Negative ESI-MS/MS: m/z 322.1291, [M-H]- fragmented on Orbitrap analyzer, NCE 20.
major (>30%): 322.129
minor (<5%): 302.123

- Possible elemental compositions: C14H23F2NO3S (-0.9 ppm), C16H21NO6 (-1.6 ppm), C12H17F4N5O (-1.7 ppm), C17H22FNO2S (+2.6 ppm), C17H25NOS2 (-4.3 ppm); 15 CHNOPSFCl formulas within 5 ppm
- Which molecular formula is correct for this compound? C14H23F2NO3S
- Determine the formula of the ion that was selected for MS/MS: C14H22F2NO3S-
- In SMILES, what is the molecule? O=C(NS(=O)(=O)CC1CCCCC1)C1CCCC1C(F)F
